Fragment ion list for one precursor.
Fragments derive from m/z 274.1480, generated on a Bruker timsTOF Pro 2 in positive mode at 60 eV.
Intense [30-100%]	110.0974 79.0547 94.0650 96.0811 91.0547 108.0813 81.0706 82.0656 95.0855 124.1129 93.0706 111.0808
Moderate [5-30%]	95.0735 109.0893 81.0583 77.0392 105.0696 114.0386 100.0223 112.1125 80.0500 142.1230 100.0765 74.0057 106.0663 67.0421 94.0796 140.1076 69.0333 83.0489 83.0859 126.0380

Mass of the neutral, [M+H]+ basis: 274.1480 - 1.0073 = 273.1407 Da
Of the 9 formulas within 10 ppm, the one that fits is C13H23NO3S (+3.1 ppm, RDBE 3).
Taking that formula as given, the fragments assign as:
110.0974 C7H12N+, loss of C6H12O3S
108.0813 C7H10N+, loss of C6H14O3S
96.0811 C6H10N+, loss of C7H14O3S
94.0650 C6H8N+, loss of C7H16O3S
91.0547 C7H7+, loss of C6H17NO3S
81.0706 C6H9+, loss of C7H15NO3S
79.0547 C6H7+, loss of C7H17NO3S
Candidate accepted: C12COCC1N(S(=O)(=O)CC1CCC1)CC2(C)C, C13H23NO3S.
